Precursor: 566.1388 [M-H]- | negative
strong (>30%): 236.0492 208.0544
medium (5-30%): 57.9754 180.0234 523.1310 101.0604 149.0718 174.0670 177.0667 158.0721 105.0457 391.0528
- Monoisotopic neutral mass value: 567.1458
- Candidate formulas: C23H29N5O8S2 (+0.6 ppm), C15H25F4N9O8S (-3.9 ppm), C17H34ClN5O10S2 (+4.4 ppm); 326 CHNOPSFCl formulas within 5 ppm
- Suggest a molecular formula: C23H29N5O8S2
- Report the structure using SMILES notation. CCC=C(C(=O)NC1C(=O)N2C(C(=O)OCOC(=O)C(C)(C)C)=C(COC(N)=O)CSC12)c1csc(N)n1
- Best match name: Cefcapene pivoxil
- Instrument: Orbitrap ID-X, MSn scans merged into one pseudo-MS2
- Which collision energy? merged NCE 15/20/40/60
